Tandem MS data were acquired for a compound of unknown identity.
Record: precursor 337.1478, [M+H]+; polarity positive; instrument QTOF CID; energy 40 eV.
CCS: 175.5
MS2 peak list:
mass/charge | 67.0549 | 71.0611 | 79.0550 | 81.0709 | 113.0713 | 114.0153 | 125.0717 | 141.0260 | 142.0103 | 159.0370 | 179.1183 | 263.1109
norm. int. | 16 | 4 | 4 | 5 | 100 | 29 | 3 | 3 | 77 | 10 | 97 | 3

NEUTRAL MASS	336.1398
FRAGMENTS	179.1183 C10H15N2O+; 142.0103 C6H2F2NO+; 113.0713 C5H9N2O+
FORMULA	C16H18F2N4O2
SMILES	CCc1nnc(CC2CCC(NC(=O)c3ncc(F)cc3F)C2)o1
